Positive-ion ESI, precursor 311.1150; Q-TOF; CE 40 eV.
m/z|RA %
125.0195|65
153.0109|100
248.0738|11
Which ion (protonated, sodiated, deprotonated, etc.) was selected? [M+H]+. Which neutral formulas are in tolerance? C15H19ClN2O3 (-2.2 ppm), C16H14F4N2 (-5.1 ppm), C11H15ClN8O (+6.4 ppm), C9H11FN10O2 (+8.6 ppm); 44 CHNOPSFCl formulas within 10 ppm. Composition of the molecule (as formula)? C15H19ClN2O3. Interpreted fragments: 153.0109 C8H6ClO+. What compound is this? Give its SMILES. c1ccc(Cl)c(C)c1C(=O)NC1CCN(CC(=O)O)CC1.
